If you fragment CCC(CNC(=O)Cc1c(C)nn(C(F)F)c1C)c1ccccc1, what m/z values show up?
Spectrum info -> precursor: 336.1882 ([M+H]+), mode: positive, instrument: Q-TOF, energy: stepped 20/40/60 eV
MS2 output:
336.1894:100 316.1827:8 268.1812:4 187.0685:4 184.0883:4 159.0734:24 150.1282:4 139.0666:4 137.0709:5 133.1016:3 119.0553:4 109.0763:19 91.0545:72
